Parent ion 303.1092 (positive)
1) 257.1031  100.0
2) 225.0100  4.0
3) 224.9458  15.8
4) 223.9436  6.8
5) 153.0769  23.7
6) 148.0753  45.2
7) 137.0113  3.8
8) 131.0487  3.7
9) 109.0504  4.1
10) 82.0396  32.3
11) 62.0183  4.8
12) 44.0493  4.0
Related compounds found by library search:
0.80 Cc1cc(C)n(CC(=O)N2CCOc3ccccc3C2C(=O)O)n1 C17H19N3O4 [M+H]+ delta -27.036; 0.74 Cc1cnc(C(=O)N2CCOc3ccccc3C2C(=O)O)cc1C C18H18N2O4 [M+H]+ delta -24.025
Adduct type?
[M+H]+
Candidate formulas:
C13H22Cl2F2O (+1.1 ppm), C14H14N4O4 (+1.4 ppm), C15H10N8 (-3.0 ppm); 23 CHNOPSFCl formulas within 5 ppm
What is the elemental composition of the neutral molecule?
C14H14N4O4
Product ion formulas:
257.1031 C13H13N4O2+, 137.0113 C6H3NO3+, 44.0493 C2H6N+
Substructure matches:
carboxylic acid; amide; benzene ring
Propose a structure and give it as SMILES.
O=C(O)C1c2ccccc2OCCN1C(=O)Cn1nccn1
Which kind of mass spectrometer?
Orbitrap ID-X
Energy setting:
NCE 15/20/60 merged
